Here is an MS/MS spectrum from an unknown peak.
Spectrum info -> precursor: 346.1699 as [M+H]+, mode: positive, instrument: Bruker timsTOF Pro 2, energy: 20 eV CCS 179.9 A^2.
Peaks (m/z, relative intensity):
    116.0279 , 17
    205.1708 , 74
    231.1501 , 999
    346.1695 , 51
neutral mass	345.1623
precursor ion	C17H24N5OS+
fragments	231.1501 C14H19N2O+, 205.1708 C13H21N2+
formula	C17H23N5OS
rdbe	9
groups	tertiary amine, urea, benzene ring, piperidine
smiles	C1CN(CCc2ccccc2)CCC1NC(=O)Nc1nnc(C)s1
